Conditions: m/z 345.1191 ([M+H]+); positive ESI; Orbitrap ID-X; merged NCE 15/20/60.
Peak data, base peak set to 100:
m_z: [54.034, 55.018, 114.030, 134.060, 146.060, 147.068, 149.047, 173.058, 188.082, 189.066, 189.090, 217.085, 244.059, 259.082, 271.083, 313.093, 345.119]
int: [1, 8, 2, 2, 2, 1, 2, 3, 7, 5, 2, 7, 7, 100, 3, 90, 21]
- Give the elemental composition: C16H16N4O5
- Top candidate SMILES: COC(=O)CCn1nc2c(=O)n(-c3ccc(OC)cc3)ccn2c1=O
